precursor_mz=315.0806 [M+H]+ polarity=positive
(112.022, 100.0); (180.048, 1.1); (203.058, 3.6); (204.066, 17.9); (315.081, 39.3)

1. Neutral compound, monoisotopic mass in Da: 314.0725
2. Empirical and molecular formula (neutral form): C16H14N2O3S
3. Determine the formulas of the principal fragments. 204.066 C11H10NO3+; 112.022 C5H6NS+
4. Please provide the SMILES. Cc1ncc(COc2ccc(NC(=O)c3ccco3)cc2)s1
5. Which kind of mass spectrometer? Bruker timsTOF Pro 2
6. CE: 20 eV
7. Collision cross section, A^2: 165.3
